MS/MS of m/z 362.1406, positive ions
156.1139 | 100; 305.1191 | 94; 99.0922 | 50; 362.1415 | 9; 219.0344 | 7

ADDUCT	[M+H]+
NEUTRAL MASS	361.1321
CANDIDATE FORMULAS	C11H27N3O6S2 (-2.2 ppm), C15H19N7O2S (+3.4 ppm), C19H21ClFN3O (-6.6 ppm), C13H25ClFNO7 (+8.2 ppm); 81 CHNOPSFCl formulas within 10 ppm
FORMULA	C15H19N7O2S
PRECURSOR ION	C15H20N7O2S+
SMILES	CNC(=O)N1CCN(Cc2nnc3n(C)c(=O)c4sccc4n23)CC1
INSTRUMENT	Bruker timsTOF Pro 2
COLLISION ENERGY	20 eV
CCS	181.1
